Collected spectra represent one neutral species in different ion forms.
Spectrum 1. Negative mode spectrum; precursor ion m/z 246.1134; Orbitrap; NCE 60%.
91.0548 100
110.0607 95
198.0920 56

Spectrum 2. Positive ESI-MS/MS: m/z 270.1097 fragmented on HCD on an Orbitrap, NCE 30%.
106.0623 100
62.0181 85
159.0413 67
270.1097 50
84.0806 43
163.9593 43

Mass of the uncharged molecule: 247.1207 from 246.1134 as [M-H]-; 247.1205 from 270.1097 as [M+Na]+.
Formula: C14H17NO3
Fragments: from the [M+Na]+ precursor, 106.0623 C5H9NNa+, 84.0806 C5H10N+
Name: 1-(2-METHYLBENZOYL)PIPERIDINE-2-CARBOXYLIC ACID
Smiles: Cc1ccccc1C(=O)N1CCCCC1C(=O)O
